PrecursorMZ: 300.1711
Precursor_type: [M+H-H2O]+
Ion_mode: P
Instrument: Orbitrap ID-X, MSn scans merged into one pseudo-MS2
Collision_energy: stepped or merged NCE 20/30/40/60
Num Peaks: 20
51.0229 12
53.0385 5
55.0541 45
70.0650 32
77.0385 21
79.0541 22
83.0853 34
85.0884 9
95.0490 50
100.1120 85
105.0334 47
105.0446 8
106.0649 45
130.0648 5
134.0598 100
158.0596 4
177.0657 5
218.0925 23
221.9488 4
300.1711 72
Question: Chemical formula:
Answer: C17H23N3O3
Question: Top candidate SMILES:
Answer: c1ccccc1-c1onc(C)c1NC(=O)NC(C)(C)C(C)(C)O
